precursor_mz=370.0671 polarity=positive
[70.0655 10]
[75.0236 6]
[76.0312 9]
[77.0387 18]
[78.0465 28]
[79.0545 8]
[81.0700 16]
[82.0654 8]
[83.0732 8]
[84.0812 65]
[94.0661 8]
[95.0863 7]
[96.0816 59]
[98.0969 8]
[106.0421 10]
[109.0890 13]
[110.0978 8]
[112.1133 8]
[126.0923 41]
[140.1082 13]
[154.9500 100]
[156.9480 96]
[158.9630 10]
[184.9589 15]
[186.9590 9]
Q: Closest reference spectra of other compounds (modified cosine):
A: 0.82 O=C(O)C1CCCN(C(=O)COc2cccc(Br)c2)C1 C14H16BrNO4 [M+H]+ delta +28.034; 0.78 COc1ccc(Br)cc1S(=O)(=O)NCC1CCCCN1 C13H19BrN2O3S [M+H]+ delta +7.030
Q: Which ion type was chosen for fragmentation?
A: [M+H]+
Q: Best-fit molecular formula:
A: C16H20BrNO4
Q: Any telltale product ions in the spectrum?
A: 84.0812 = tetrahydropyridinium (piperidine type); 77.0387 = phenyl
Q: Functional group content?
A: carboxylic acid, amide, benzene ring, piperidine, aryl bromide
Q: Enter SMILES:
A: O=C(O)CCC1CCCN(C(=O)COc2cccc(Br)c2)C1
Q: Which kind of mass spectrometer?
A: Bruker timsTOF Pro 2
Q: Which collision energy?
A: 60 eV
Q: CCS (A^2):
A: 176.8
